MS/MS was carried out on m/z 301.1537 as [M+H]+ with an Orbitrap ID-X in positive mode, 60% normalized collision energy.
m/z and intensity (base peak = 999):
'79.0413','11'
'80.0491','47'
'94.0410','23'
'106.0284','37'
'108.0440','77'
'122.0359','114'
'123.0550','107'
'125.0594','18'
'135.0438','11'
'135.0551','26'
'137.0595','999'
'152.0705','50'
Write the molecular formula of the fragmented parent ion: C17H21N2O3+. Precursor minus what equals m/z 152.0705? C9H11NO. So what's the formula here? C17H20N2O3. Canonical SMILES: CCCOc1ccc(CNC(=O)c2cccnc2)cc1OC.
